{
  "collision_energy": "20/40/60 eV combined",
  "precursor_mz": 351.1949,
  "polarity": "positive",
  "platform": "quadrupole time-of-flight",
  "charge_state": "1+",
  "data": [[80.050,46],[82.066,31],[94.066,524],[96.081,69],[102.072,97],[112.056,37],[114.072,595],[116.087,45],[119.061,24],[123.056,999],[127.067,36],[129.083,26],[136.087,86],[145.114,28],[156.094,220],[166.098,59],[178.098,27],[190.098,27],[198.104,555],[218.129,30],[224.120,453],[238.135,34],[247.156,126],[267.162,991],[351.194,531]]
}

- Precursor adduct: [M+H]+
- What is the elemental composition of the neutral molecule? C16H23FN6O2
- Proposed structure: CCc1cc(C(=O)N(C)CC2CC(F)CN2Cc2noc(C)n2)[nH]n1
